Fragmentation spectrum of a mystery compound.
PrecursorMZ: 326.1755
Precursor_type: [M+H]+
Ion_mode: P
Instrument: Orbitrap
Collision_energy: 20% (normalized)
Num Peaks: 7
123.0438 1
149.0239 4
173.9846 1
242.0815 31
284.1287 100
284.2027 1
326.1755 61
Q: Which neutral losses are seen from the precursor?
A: C3H6 (propene) to 284.1287
Q: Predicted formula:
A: C20H23NO3
Q: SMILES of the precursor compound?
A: CC(C)c1cccc(C(C)C)c1NC(=O)c1ccc2c(c1)OCO2
